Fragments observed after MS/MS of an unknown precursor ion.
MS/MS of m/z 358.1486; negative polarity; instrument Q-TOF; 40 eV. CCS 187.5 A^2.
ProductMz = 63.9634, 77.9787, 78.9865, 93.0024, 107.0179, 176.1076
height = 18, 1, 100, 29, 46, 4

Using [M-H]-, the arithmetic 358.1486 + 1.0073 gives 359.1559 Da for M.
Elemental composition C20H25NO3S (+1.0 ppm, RDBE 9), picked from 62 formulas within 10 ppm.
Interpreting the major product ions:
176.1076 C11H14NO-, loss of C9H10O2S
107.0179 C3H7O2S-, loss of C17H17NO
93.0024 C2H5O2S-, loss of C18H19NO
78.9865 CH3O2S-, loss of C19H21NO
63.9634 O2S-, loss of C20H24NO
Proposed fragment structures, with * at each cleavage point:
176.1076 *C(C)C(=O)NC(C)c1ccccc1
78.9865 *CS(*)(=O)=O
Structure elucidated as CC(NC(=O)C(C)S(=O)(=O)CCCc1ccccc1)c1ccccc1; its formula is C20H25NO3S.
